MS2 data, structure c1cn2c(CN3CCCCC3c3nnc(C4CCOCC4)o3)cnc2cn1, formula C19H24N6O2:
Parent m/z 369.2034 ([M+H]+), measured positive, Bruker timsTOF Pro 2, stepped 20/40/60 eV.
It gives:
strong (>30%): 132.057 [C7H6N3+]
medium (5-30%): 139.088 [C7H11N2O+] 215.130 [C12H15N4+] 250.156 [C13H20N3O2+] 369.204 [C19H25N6O2+]
weak (<5%): 120.057 [C6H6N3+]
